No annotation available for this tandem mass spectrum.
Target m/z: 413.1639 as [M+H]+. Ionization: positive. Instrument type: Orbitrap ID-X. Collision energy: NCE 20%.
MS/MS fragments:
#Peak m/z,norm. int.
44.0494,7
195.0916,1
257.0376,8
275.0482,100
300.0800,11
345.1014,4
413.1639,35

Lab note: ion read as [M+H]+, so M = 413.1639 - 1.0073 = 412.1566 Da.
Got 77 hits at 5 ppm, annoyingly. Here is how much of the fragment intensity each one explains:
C13H20N10O6 -0.3 ppm, 100%
C21H24N4O3S -0.7 ppm, 100%
C29H20N2O -2.3 ppm, 100%
In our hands C21H24N4O3S and C13H20N10O6 covered the product ions equally; we went with C21H24N4O3S (-0.7 ppm, RDBE 12).
Top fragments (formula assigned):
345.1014 C16H17N4O3S+, loss of C5H8
300.0800 C15H14N3O2S+, loss of C6H11NO
257.0376 C13H9N2O2S+, loss of C8H16N2O
44.0494 C2H6N+, loss of C19H19N3O3S
Identified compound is N-CYCLOPENTYL-2-(N-METHYL2-PHENYL-1H-1,3-BENZODIAZOLE-5-SULFONAMIDO)ACETAMIDE; C21H24N4O3S; CN(CC(=O)NC1CCCC1)S(=O)(=O)c1ccc2nc(-c3ccccc3)[nH]c2c1
Is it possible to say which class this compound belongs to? Organoheterocyclic compounds > Benzimidazoles > Phenylbenzimidazoles
